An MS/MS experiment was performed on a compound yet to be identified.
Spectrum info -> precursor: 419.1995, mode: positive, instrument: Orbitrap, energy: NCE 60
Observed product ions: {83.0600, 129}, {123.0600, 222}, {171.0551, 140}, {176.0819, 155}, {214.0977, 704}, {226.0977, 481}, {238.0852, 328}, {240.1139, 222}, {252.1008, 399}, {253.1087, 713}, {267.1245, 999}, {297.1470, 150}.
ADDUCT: [M+H]+
NEUTRAL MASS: 418.1917
FRAGMENTS: 297.1470 C15H17N6O+, 226.0977 C13H12N3O+, 176.0819 C9H10N3O+, 171.0551 C10H7N2O+, 123.0600 C8H8F+, 83.0600 C4H7N2+
FORMULA: C23H23FN6O
GROUPS: methoxy, aniline nitrogen, benzene ring, pyridine, imidazole, aryl fluoride
SMILES: COc1nc(-c2cc(C)c(NC(C)c3ccc(F)cc3)nn2)ccc1-n1cnc(C)c1
